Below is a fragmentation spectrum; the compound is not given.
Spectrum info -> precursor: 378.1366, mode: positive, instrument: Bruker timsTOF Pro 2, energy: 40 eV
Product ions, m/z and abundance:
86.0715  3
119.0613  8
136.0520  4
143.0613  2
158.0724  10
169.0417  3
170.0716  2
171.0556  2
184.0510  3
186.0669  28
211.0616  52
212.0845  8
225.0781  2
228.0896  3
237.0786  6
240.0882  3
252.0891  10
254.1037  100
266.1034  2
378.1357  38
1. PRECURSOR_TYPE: [M+H]+
2. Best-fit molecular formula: C20H16FN5O2
3. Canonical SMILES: O=c1[nH]c(N2CCOc3cccc(F)c3C2)nc2c1cnn2-c1ccccc1
